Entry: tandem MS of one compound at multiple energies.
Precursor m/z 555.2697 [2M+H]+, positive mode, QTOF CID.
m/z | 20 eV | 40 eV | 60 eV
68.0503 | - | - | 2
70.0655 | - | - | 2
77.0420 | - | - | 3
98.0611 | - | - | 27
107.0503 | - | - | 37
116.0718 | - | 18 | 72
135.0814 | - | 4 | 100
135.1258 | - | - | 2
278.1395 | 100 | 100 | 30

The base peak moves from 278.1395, C15H20NO4+, at the lowest energy to 135.0814, C9H11O+, at the highest.
Which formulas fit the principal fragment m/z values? 278.1395 C15H20NO4+; 135.0814 C9H11O+; 116.0718 C5H10NO2+; 107.0503 C7H7O+; 98.0611 C5H8NO+. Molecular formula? C15H19NO4. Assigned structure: C1C(C(=O)O)CCN1C(=O)Cc1ccc(OCC)cc1.
